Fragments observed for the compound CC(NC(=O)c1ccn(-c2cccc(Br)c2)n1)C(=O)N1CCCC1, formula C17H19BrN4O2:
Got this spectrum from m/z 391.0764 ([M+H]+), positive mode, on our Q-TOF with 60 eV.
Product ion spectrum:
Ion m/z	intensity [%]	Annotation
72.082	4	C4H10N+
115.043	6
142.053	26	C9H6N2+
170.048	3	C10H6N2O+
248.966	100	C10H6BrN2O+
Ion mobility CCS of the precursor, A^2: 191.4
